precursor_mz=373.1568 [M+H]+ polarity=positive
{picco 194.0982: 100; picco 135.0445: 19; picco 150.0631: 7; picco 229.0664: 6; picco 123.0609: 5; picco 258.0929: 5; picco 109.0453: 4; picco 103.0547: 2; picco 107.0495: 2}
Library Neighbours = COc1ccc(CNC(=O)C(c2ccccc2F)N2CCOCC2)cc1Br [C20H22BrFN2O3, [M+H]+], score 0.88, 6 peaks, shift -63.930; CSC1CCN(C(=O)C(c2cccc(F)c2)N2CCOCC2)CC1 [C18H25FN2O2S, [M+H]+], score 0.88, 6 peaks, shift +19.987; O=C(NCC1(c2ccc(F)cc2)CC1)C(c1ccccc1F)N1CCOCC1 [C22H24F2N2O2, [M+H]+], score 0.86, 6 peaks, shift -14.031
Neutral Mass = 372.1485
Candidate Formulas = C17H28ClF3OS (-1.7 ppm), C20H21FN2O4 (+2.7 ppm), C13H30ClN4O2PS (-5.5 ppm), C15H19F3N6O2 (-7.1 ppm); 97 CHNOPSFCl formulas within 10 ppm
Formula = C20H21FN2O4
Fragments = 258.0929 C15H13FNO2+; 194.0982 C11H13FNO+; 135.0445 C8H7O2+
Diagnostic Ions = 109.0453 = fluorobenzyl
Rdbe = 11
Groups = carboxylic acid, amide, tertiary amine, benzene ring, morpholine, aryl fluoride
Smiles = O=C(O)c1ccc(CNC(=O)C(c2ccccc2F)N2CCOCC2)cc1
Instrument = Bruker timsTOF Pro 2
Collision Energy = 40 eV
Ccs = 189.5
